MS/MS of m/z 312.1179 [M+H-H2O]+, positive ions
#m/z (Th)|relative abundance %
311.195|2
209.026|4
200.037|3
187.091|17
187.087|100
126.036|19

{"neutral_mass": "329.1198", "formula": "C17H19N3O2S", "precursor_ion": "C17H18N3OS+", "rdbe": "10", "groups": "amide; lactam; benzene ring; thiazole", "name": "N-[1-(5-methyl-1,3-thiazol-2-yl)ethyl]-2-(2-oxopyrrolidin-1-yl)benzamide", "smiles": "Cc1cnc(C(C)NC(=O)c2ccccc2N2CCCC2=O)s1", "instrument": "Bruker timsTOF Pro 2", "collision_energy": "20 eV", "ccs": "168.2"}
